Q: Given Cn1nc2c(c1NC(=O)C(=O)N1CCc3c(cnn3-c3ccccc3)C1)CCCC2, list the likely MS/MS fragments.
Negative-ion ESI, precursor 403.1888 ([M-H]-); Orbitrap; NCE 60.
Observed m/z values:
150.1031 <1000>; 105.0453 <622>; 135.0797 <464>; 171.0922 <105>; 142.0657 <80>; 155.0609 <74>; 122.0719 <60>; 117.0454 <50>; 169.0765 <40>; 198.1035 <32>; 148.0874 <32>; 92.0501 <32>; 116.0502 <32>; 196.0879 <31>; 130.0659 <30>; 182.0719 <22>
